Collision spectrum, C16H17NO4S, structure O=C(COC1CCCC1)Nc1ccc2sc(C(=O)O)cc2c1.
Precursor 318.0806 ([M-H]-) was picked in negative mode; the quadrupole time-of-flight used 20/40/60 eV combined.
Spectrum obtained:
274.090 | 100
147.015 | 17
148.022 | 6
Ion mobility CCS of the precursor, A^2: 200.9
